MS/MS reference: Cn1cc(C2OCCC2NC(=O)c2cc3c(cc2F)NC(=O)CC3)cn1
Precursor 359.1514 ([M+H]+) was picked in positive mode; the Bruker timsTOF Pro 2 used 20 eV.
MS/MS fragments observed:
- STRONG [30-100%]: 150.1033,192.0465 [C10H7FNO2+]
- MEDIUM [5-30%]: 277.0990 [C14H14FN2O3+],359.1521 [C18H20FN4O3+]
- WEAK [0-5%]: 151.0872,341.1412 [C18H18FN4O2+]
